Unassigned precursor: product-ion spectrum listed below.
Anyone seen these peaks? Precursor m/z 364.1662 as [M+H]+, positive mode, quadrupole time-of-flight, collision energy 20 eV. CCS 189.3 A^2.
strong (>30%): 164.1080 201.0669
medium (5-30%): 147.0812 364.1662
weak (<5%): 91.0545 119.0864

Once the [M+H]+ adduct is accounted for, M = 364.1662 - 1.0073 = 363.1589 Da.
Candidates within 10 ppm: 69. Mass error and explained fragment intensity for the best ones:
C14H21N9OS -0.1 ppm, 100%
C18H22FN3O4 -1.4 ppm, 100%
C21H21N3O3 +1.7 ppm, 100%
C19H26NO4P -2.8 ppm, 100%
C20H26ClNO3 -3.3 ppm, 100%
Candidate C21H21N3O3 preferred (+1.7 ppm, RDBE 13); candidates such as C14H21N9OS achieve the same coverage only with more heteroatom kinds.
Sub-formulas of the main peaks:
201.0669 C11H9N2O2+, loss of C10H13NO
164.1080 C10H14NO+, loss of C11H8N2O2
147.0812 C10H11O+, loss of C11H11N3O2
119.0864 C9H11+, loss of C12H11N3O3
91.0545 C7H7+, loss of C14H15N3O3
Assign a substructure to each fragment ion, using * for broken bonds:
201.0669 *C(=O)CCc1nc2ccccc2c(=O)[nH]1
164.1080 *N1CC(COc2ccccc2)C1
147.0812 *CC(C*)COc1ccccc1
Note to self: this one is O=C(CCc1nc2ccccc2c(=O)[nH]1)N1CC(COc2ccccc2)C1, C21H21N3O3.
